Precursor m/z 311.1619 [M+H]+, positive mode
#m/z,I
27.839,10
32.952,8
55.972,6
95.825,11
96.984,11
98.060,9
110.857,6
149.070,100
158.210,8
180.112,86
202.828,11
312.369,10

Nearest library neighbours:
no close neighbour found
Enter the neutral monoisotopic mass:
310.1542
Empirical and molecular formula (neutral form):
C16H18N6O
Formula, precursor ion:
C16H19N6O+
Annotated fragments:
180.112 C9H14N3O+; 149.070 C8H9N2O+; 98.060 C5H8NO+
Compound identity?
5-({[(2R,3S)-1-methyl-2-(1-methyl-1H-imidazol-2-yl)-5-oxopyrrolidin-3-yl]methyl}amino)pyridine-2-carbonitrile
Structure, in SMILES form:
CN1C(=O)CC(CNc2ccc(C#N)nc2)C1c1nccn1C
Instrument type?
Bruker timsTOF Pro 2
Energy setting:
20 eV
CCS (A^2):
195.6
